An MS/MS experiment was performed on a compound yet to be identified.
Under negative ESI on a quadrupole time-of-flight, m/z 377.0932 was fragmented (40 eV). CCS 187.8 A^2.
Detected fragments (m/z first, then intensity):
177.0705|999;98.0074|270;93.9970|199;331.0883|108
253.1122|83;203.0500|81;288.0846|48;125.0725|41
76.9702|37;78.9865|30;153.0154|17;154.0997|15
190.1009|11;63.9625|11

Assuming [M+HCOO]-, subtracting the adduct gives 377.0932 - 44.9982 = 332.0950 Da for the neutral.
Formula: C12H20N4O3S2, -8.1 ppm, RDBE 5 (one of 80 candidates at 10 ppm).
Subformula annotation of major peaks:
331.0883 C12H19N4O3S2-, loss of formic acid from the adduct (CH2O2)
253.1122 C11H17N4OS-, loss of C2H4O4S
203.0500 C7H11N2O3S-, loss of C6H10N2O2S
177.0705 C6H13N2O2S-, loss of C7H8N2O3S
125.0725 C6H9N2O-, loss of C7H12N2O4S2
98.0074 C4H4NS-, loss of C9H17N3O5S
93.9970 CH4NO2S-, loss of C12H17N3O3S
78.9865 CH3O2S-, loss of C12H18N4O3S
76.9702 CHO2S-, loss of C12H20N4O3S
These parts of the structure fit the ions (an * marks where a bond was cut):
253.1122 *N1CCCC(NC(=O)NCc2nc(C)cs2)C1
203.0500 *C(=O)NC1CCCN(S(C)(=O)=O)C1
177.0705 *NC1CCCN(S(C)(=O)=O)C1
125.0725 *C(=O)NC1CCCN(*)C1
This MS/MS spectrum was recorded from C1CCN(S(C)(=O)=O)CC1NC(=O)NCc1nc(C)cs1, which has the formula C12H20N4O3S2.
